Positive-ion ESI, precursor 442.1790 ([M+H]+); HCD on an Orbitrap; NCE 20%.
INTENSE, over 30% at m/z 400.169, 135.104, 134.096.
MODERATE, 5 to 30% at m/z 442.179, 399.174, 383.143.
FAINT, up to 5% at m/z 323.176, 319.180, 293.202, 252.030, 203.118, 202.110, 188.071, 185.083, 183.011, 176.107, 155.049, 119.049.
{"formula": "C23H27N3O4S", "neutral_losses": "C2H2O (ketene) to 400.169", "rdbe": "12", "name": "N-(3-ETHYL-4-{4-METHYL-3-[(2,4,6-TRIMETHYLPHENYL)SULFAMOYL]PHENYL}-1,2-OXAZOL-5-YL)ACETAMIDE", "smiles": "CCc1noc(NC(C)=O)c1-c1ccc(C)c(S(=O)(=O)Nc2c(C)cc(C)cc2C)c1"}
